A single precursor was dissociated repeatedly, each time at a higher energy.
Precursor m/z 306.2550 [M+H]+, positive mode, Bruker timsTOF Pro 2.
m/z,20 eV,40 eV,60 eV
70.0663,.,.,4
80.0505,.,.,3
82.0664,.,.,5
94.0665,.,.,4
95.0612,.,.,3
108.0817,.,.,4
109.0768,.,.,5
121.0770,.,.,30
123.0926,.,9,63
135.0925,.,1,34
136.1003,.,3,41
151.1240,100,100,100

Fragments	151.1240 C9H15N2+, 136.1003 C8H12N2+, 135.0925 C8H11N2+, 123.0926 C7H11N2+, 121.0770 C7H9N2+
Formula	C18H31N3O
Smiles	CCc1nn(C)c(CC)c1CN1CC(C)(C)C1C1CCCO1
